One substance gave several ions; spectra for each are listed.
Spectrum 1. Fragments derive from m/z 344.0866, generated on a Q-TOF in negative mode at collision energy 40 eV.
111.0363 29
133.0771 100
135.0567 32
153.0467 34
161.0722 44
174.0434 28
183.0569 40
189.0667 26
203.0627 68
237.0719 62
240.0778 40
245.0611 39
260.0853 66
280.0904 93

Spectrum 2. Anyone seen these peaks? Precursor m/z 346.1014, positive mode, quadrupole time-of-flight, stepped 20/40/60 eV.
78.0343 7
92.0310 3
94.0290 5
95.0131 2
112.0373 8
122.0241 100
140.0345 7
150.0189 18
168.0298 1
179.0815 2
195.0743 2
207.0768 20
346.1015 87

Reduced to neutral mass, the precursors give 345.0939 from 344.0866 as [M-H]-, 345.0941 from 346.1014 as [M+H]+.
1. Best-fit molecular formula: C14H14F3N3O4
2. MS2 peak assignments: from the [M-H]- precursor, 280.0904 C13H12F2N3O2-, 240.0778 C13H10N3O2-, 183.0569 C11H7N2O-, 161.0722 C9H9N2O-, 133.0771 C8H9N2-
3. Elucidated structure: C1(=O)C(N(C)C(=O)c2ccc(C(=O)O)cn2)CCN1CC(F)(F)F
